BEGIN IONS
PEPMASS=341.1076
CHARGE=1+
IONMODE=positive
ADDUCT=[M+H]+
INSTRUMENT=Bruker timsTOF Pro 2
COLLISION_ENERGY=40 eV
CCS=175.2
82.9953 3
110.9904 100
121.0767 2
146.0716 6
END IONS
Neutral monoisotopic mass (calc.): 340.0994. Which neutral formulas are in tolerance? C17H16N4O2S (+2.7 ppm), C10H20ClF3N2O5 (-2.8 ppm), C13H22Cl2F4O (+5.7 ppm), C11H19Cl2FN6O (+6.4 ppm); 90 CHNOPSFCl formulas within 10 ppm. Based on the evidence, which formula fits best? C17H16N4O2S. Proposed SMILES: O=C(c1ccsc1)N1CCOCC1c1ncnn1-c1ccccc1.
